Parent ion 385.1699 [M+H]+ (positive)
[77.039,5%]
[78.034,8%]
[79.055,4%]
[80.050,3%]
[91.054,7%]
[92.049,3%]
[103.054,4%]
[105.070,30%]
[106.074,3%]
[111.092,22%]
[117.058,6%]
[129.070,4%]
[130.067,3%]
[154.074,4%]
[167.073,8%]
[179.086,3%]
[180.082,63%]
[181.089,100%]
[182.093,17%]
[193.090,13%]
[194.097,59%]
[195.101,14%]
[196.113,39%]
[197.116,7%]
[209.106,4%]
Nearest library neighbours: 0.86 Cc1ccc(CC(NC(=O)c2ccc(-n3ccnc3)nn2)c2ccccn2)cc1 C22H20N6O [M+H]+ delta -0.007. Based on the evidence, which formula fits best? C20H24N4O2S. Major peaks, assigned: 196.113 C14H14N+; 194.097 C14H12N+; 181.089 C13H11N+; 180.082 C13H10N+; 105.070 C8H9+. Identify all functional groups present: sulfonamide; benzene ring; pyridine; pyrazole. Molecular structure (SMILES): c1cccnc1C(Cc1ccc(C)cc1)NS(=O)(=O)c1c(C)nn(C)c1C. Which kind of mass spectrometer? Bruker timsTOF Pro 2. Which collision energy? 60 eV. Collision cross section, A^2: 184.8.
